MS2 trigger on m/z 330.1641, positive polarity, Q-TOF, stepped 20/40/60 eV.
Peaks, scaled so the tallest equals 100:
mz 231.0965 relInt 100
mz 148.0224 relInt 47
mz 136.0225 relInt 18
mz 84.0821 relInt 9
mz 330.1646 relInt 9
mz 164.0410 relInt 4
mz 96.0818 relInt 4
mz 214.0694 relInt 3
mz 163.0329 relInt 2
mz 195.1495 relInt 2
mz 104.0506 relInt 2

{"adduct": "[M+H]+", "neutral_mass": "329.1562", "precursor_ion": "C18H24N3OS+", "fragments": "231.0965 C13H15N2S+, 148.0224 C8H6NS+, 136.0225 C7H6NS+", "formula": "C18H23N3OS", "rdbe": "9", "groups": "amide, secondary amine, benzene ring, thiazole", "smiles": "C1CC1CNC(=O)C1(NCc2nc3ccccc3s2)CCCC1"}
